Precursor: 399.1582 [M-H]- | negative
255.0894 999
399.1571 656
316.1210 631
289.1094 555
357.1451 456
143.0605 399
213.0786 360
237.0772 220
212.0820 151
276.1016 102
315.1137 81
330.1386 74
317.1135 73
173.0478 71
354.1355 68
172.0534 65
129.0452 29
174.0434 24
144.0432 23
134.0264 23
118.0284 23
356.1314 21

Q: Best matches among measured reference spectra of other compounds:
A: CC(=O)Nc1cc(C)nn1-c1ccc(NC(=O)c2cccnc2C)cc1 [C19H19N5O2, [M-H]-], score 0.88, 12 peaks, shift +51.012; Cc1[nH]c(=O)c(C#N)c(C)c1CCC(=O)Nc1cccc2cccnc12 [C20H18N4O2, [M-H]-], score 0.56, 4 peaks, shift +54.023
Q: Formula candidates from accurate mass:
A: C19H26F6S (-1.2 ppm), C18H29Cl2F3N2 (-1.3 ppm), C22H20N6O2 (+1.8 ppm), C14H25ClN10S (-4.5 ppm), C16H31ClFN2O4P (-9.8 ppm); 123 CHNOPSFCl formulas within 10 ppm
Q: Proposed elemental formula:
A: C22H20N6O2
Q: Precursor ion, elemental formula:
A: C22H19N6O2-
Q: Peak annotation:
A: 357.1451 C20H17N6O-; 289.1094 C17H13N4O-; 255.0894 C13H11N4O2-
Q: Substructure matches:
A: amide; benzene ring; pyrazole
Q: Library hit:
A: N-[4-(5-acetamido-3-methyl-1H-pyrazol-1-yl)phenyl]-4-(1H-pyrazol-1-yl)benzamide
Q: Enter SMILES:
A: CC(=O)Nc1cc(C)nn1-c1ccc(NC(=O)c2ccc(-n3cccn3)cc2)cc1
Q: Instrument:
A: Bruker timsTOF Pro 2
Q: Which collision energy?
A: 40 eV
Q: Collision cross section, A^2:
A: 217.0
